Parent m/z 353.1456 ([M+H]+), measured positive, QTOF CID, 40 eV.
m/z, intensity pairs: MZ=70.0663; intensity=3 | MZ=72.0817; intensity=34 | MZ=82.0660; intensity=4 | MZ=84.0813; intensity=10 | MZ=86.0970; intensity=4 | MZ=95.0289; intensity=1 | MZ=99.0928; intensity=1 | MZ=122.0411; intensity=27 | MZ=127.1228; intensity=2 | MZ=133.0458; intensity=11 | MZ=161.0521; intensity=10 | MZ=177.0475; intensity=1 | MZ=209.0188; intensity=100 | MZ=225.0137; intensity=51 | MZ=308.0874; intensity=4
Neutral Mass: 352.1369
Formula: C16H21FN4O2S
Smiles: CN(C)CCN(C1CC1)S(=O)(=O)c1cnn(-c2ccccc2F)c1
Name: N-cyclopropyl-N-[2-(dimethylamino)ethyl]-1-(2-fluorophenyl)-1H-pyrazole-4-sulfonamide
